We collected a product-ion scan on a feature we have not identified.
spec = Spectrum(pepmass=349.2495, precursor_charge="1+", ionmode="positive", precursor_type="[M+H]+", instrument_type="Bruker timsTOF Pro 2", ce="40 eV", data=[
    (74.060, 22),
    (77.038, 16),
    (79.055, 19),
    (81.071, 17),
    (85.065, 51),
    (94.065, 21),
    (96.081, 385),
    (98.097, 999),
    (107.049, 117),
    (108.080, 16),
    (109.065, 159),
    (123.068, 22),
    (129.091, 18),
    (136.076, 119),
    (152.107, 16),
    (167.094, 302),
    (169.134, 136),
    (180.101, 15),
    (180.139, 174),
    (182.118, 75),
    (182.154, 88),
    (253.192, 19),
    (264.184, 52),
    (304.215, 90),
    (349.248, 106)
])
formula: C20H32N2O3
smiles: Cc1ccc(C2CN(CC3CCN(C(=O)C(C)(C)C)CC3)CCO2)o1
